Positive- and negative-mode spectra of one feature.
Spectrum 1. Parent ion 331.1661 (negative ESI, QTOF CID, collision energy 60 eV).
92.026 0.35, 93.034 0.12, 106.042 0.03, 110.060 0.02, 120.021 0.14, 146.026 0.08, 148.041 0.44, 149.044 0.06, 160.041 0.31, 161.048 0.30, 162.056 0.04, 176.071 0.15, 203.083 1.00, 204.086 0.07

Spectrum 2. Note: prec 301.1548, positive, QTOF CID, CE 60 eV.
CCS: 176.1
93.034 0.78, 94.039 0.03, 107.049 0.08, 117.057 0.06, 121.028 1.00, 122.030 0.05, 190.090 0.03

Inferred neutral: 332.1734 from 331.1661 as [M-H]-; 332.1737 from 301.1548 as [M+H-CH3OH]+
{"formula": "C18H24N2O4", "fragments": "from the [M-H]- precursor, 203.083 C11H11N2O2-; 161.048 C9H7NO2-; 160.041 C9H6NO2-; 148.041 C8H6NO2-; 92.026 C6H4O-", "smiles": "COC(C)(C(=O)N1CCN(C(=O)c2ccc(O)cc2)CC1)C1CC1"}
